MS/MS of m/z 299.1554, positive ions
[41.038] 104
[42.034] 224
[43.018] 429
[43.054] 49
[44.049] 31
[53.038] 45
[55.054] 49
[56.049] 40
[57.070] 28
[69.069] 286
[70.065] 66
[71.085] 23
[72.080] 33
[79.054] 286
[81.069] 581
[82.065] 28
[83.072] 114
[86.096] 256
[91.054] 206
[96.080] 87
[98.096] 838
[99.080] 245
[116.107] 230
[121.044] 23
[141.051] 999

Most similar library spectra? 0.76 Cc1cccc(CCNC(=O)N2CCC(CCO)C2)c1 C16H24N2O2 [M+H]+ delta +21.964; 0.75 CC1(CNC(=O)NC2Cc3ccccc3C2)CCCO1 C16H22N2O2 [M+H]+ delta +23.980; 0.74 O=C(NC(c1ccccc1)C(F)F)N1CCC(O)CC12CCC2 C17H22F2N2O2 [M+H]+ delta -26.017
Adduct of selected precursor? [M+H]+
From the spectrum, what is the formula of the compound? C15H20F2N2O2
Top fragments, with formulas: 141.051 C8H7F2+, 99.080 C6H11O+, 98.096 C6H12N+, 86.096 C5H12N+, 81.069 C6H9+, 79.054 C6H7+, 69.069 C5H9+, 43.018 C2H3O+
Total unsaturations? 6
Structure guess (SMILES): CC1(C)OCCC1NC(=O)NCc1ccc(C(F)F)cc1
MS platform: Orbitrap ID-X
Which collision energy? NCE 60
